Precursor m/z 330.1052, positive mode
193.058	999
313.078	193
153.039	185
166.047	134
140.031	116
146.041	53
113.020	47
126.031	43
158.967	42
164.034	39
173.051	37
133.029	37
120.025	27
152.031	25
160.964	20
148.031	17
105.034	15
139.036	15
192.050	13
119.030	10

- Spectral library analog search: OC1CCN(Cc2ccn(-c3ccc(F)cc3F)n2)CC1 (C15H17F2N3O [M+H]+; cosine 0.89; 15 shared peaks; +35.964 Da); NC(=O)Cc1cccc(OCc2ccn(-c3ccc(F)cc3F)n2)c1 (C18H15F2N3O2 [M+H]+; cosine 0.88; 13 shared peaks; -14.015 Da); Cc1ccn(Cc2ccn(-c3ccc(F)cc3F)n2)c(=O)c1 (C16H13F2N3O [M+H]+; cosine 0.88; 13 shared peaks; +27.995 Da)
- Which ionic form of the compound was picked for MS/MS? [M+H]+
- Neutral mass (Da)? 329.0976
- Formula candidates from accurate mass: C17H13F2N3O2 (+1.0 ppm), C10H20ClN3O7 (-3.2 ppm), C15H18F2NO3P (-4.0 ppm); 64 CHNOPSFCl formulas within 10 ppm
- What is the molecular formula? C17H13F2N3O2
- Major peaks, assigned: 313.078 C17H11F2N2O2+; 193.058 C10H7F2N2+; 173.051 C10H6FN2+; 133.029 C8H5O2+; 113.020 C6H3F2+
- Neutral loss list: H3N (ammonia) to 313.078
- Propose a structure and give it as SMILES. NC(=O)c1ccccc1OCc1ccn(-c2ccc(F)cc2F)n1
- Instrument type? Bruker timsTOF Pro 2
- Energy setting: 20/40/60 eV combined
- CCS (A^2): 168.5
